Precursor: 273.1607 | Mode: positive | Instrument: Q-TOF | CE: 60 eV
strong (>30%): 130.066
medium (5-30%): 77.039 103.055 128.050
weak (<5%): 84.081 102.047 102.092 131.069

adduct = [M+H]+
neutral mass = 272.1525
precursor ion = C16H21N2O2+
fragments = 130.066 C9H8N+; 128.050 C9H6N+; 84.081 C5H10N+; 77.039 C6H5+
diagnostic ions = 77.039 = phenyl
formula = C16H20N2O2
rdbe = 8
groups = amide; alcohol; benzene ring; indole; pyrrolidine
smiles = c1cccc2c1ccn2CCC(=O)N1CCCC1CO
name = 1-[2-(hydroxymethyl)pyrrolidin-1-yl]-3-(1H-indol-1-yl)propan-1-one
